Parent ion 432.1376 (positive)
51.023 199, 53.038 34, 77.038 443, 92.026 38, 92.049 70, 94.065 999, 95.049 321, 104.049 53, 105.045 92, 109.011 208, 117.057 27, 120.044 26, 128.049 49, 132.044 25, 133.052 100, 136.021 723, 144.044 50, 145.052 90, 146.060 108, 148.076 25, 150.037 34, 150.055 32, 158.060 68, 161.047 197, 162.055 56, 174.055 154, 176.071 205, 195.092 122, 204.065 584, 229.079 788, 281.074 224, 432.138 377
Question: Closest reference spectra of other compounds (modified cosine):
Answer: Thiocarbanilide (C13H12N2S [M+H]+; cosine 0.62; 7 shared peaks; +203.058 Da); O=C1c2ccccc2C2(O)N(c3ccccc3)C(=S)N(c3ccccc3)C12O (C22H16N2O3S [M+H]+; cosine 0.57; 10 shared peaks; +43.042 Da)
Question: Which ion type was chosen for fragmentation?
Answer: [M+H]+
Question: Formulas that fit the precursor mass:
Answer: C24H21N3O3S (-0.1 ppm), C14H27FN3O7PS (+2.8 ppm), C9H19F6N9O2S (+3.9 ppm), C15H22ClN7O6 (-3.9 ppm); 109 CHNOPSFCl formulas within 5 ppm
Question: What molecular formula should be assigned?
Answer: C24H21N3O3S
Question: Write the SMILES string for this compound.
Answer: COc1ccccc1NC(=O)CC1SC(=Nc2ccccc2)N(c2ccccc2)C1=O
Question: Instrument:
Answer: Orbitrap ID-X, MSn scans merged into one pseudo-MS2
Question: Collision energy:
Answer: merged NCE 20/30/40/60
